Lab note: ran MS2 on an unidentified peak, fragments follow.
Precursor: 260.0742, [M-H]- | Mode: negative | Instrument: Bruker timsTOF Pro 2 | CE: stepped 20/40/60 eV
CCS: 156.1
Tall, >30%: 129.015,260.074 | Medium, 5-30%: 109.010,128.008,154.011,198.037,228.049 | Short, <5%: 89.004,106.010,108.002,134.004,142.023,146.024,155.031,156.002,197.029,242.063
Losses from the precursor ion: H2O (water) to 242.063; CH4O (methanol) to 228.049. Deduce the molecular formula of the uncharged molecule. C11H13F2NO4. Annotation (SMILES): COCC(CO)NC(=O)c1ccc(O)c(F)c1F. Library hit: 2,3-difluoro-4-hydroxy-N-(1-hydroxy-3-methoxypropan-2-yl)benzamide.
